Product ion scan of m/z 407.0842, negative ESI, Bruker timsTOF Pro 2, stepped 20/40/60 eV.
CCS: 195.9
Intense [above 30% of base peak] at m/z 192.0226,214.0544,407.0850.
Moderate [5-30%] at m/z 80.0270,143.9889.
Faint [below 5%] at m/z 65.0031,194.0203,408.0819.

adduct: [M-H]-
formula: C19H21ClN2O4S
fragments: 214.0544 C9H12NO3S-; 192.0226 C10H7ClNO-; 65.0031 C4HO-
smiles: Cc1oc(C(=O)NC2CC2c2cccc(Cl)c2)cc1S(=O)(=O)N1CCCC1
